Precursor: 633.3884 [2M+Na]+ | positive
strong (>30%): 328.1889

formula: C18H27NO3
rdbe: 6
instrument: Bruker timsTOF Pro 2
collision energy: 20/40/60 eV combined
ccs: 246.8
